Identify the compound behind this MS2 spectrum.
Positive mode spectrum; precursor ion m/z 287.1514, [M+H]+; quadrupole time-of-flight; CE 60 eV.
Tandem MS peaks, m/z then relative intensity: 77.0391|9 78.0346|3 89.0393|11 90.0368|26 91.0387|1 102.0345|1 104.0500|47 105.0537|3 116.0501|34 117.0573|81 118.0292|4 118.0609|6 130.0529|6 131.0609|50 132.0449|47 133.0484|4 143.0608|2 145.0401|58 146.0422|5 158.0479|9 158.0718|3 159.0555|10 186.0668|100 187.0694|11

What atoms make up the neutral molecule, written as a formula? C15H18N4O2
What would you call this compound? N'-[3-(1H-imidazol-1-yl)phenyl]-N-methyl-N-(propan-2-yl)ethanediamide
Give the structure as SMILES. CC(C)N(C)C(=O)C(=O)Nc1cccc(-n2ccnc2)c1
